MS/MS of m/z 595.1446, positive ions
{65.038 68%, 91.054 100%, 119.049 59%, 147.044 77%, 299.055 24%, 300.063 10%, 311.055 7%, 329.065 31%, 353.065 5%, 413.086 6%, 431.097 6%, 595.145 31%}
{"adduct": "[M+H]+", "neutral_mass": "594.1373", "candidate_formulas": "C30H26O13 (0.0 ppm), C22H29F6N2O6PS (-2.5 ppm), C20H28Cl2N8O9 (+2.9 ppm), C23H30Cl2F2N6O4S (-3.6 ppm); 472 CHNOPSFCl formulas within 5 ppm", "formula": "C30H26O13", "precursor_ion": "C30H27O13+", "np_class": "Shikimates and Phenylpropanoids > Flavonoids > Flavones", "smiles": "O=C(C=Cc1ccc(O)cc1)OC1C(c2c(O)cc(O)c3c(=O)cc(-c4ccc(O)c(O)c4)oc23)OC(CO)C(O)C1O", "name": "Orientin-2''-O-p-trans-coumarate", "instrument": "Orbitrap ID-X, MSn scans merged into one pseudo-MS2", "collision_energy": "NCE 20/40/45/60 merged"}
